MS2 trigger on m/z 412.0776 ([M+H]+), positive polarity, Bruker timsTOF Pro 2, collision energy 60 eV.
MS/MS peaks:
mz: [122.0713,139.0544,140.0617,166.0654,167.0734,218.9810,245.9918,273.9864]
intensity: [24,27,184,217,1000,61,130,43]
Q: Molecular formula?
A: C19H18BrN5O
Q: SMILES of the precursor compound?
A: Cc1nc(-c2cccc(Br)c2)ccc1C(=O)NCCNc1ncccn1
